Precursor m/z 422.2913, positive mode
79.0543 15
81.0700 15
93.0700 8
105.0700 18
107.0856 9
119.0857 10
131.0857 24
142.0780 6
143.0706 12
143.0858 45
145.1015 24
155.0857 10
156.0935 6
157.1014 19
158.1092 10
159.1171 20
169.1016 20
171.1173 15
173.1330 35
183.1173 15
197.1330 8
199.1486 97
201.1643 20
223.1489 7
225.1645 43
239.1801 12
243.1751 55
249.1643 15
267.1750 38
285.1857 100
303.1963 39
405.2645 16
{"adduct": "[M+NH4]+", "formula": "C24H36O5", "class": "Delta valerolactones", "groups": "ester, lactone, alcohol", "name": "lovastatin", "smiles": "C1(O)CC(=O)OC(CCC2C(C)C=CC3=CC(C)CC(OC(=O)C(C)CC)C32)C1", "reported_from": "Aspergillus terreus, Monascus ruber, Monascus purpureus, Monascus pilosus and 1 more", "instrument": "Orbitrap ID-X", "collision_energy": "NCE 15/20/60 merged"}
